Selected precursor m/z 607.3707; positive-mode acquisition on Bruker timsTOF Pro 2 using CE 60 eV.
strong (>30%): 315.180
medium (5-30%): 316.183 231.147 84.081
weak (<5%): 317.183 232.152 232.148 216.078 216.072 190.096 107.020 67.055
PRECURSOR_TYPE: [2M+Na]+. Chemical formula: C15H24N4O2. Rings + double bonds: 6. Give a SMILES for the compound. Cc1nc(C2(NC(=O)NC3CCCCC3)CCCC2)no1.
